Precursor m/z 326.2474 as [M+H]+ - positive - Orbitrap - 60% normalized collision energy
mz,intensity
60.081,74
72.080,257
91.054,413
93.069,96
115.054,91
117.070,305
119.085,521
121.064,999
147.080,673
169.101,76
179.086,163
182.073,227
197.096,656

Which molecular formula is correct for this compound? C22H31NO. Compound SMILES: Cc1ccc(O)c(C(CCN(C(C)C)C(C)C)c2ccccc2)c1. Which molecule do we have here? tolterodine.
